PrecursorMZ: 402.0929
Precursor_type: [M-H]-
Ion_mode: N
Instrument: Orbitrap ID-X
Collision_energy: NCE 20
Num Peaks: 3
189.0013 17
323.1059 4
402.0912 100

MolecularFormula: C19H18FN3O4S. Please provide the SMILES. c1(S(=O)(=O)Nc2cc(-c3ccc(OC)nn3)ccc2C)ccc(OC)c(F)c1.
